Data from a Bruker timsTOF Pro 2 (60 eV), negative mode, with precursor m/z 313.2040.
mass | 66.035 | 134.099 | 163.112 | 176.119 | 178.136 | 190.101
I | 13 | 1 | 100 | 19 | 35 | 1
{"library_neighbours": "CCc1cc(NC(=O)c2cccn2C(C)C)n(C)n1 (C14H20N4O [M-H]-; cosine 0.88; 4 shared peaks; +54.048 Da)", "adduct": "[M-H]-", "neutral_mass": "314.2107", "formula": "C18H26N4O", "fragments": "178.136 C10H16N3-, 176.119 C10H14N3-, 66.035 C4H4N-", "smiles": "CC(C)n1cccc1C(=O)Nc1cc(C2CCCCC2)nn1C"}
